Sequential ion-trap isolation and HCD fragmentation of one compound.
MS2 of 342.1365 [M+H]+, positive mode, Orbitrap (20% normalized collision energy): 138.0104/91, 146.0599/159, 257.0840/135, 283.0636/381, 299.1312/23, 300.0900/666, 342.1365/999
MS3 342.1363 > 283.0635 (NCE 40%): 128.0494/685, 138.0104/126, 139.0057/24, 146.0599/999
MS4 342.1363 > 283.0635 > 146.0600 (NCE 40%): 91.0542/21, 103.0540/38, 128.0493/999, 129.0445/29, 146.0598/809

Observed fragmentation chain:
C19H21ClN3O+ -(C3H9N)-> C16H12ClN2O+ -(C7H4ClN)-> C9H8NO+
Q: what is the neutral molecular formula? C19H20ClN3O
Which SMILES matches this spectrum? CC(C)NC(=O)N1CC(c2ccccc2)C(c2ccc(Cl)cc2)=N1
